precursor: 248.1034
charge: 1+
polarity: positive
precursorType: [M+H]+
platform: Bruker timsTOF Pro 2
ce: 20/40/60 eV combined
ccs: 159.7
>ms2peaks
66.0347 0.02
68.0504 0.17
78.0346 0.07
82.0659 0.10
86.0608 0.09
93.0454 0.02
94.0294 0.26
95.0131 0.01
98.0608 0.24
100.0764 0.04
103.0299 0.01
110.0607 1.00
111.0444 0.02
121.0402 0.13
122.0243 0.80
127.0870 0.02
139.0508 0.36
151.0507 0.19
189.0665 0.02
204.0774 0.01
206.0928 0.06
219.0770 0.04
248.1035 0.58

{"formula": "C12H13N3O3", "smiles": "Cc1noc(C)c1CNC(=O)c1ccc(O)nc1"}
